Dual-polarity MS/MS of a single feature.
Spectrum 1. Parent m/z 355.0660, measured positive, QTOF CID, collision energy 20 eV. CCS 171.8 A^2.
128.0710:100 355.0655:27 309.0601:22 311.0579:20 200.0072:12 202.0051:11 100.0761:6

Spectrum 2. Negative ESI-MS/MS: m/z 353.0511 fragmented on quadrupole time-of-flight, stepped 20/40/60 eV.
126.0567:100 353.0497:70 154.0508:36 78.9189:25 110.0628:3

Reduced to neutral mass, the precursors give 354.0587 from 355.0660 as [M+H]+; 354.0584 from 353.0511 as [M-H]-.
Provide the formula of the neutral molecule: C15H19BrN2O3. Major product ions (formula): from the [M-H]- precursor, 154.0508 C7H8NO3-, 126.0567 C6H8NO2-, 110.0628 C6H8NO-, 78.9189 Br-. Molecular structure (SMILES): CN(Cc1ccccc1Br)C(=O)CN1CCCC1C(=O)O. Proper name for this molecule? (2R)-1-({[(2-bromophenyl)methyl](methyl)carbamoyl}methyl)pyrrolidine-2-carboxylic acid.
